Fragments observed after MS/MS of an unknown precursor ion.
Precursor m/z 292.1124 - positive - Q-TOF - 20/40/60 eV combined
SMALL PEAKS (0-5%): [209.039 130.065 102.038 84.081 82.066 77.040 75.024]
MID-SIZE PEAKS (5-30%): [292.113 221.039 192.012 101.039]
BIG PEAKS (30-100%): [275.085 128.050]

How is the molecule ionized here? [M+H]+
Give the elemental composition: C14H17N3O2S
Annotation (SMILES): NCC1CCCN1S(=O)(=O)c1cccc2ncccc12
